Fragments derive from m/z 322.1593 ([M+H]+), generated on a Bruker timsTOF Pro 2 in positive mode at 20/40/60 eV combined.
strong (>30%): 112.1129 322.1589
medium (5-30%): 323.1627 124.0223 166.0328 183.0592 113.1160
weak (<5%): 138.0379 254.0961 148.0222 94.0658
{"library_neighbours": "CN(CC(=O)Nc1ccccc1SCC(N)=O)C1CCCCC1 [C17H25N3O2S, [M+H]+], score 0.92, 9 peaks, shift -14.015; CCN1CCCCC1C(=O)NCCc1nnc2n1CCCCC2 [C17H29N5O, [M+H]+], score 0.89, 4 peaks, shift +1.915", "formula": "C16H23N3O2S", "fragments": "166.0328 C8H8NOS+; 124.0223 C6H6NS+; 112.1129 C7H14N+", "smiles": "CN(CC(=O)Nc1ccccc1SCC(N)=O)C1CCCC1"}
